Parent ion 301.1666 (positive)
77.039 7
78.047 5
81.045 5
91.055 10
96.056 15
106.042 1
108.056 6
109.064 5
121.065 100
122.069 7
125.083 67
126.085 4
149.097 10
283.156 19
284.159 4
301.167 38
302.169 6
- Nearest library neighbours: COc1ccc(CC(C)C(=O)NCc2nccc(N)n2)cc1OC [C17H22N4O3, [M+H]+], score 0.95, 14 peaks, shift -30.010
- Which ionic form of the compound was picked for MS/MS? [M+H]+
- What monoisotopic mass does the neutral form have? 300.1586
- So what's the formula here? C16H20N4O2
- What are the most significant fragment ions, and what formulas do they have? 283.156 C16H19N4O+, 125.083 C5H9N4+, 121.065 C8H9O+, 96.056 C4H6N3+, 91.055 C7H7+
- Neutral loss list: H2O (water) to 283.156
- What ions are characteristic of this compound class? 121.065 = methoxybenzyl, 91.055 = benzyl/tropylium, 77.039 = phenyl
- Give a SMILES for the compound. COc1ccc(CC(C)C(=O)NCc2nccc(N)n2)cc1
- Instrument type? Bruker timsTOF Pro 2
- Which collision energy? 20/40/60 eV combined
- CCS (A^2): 167.2
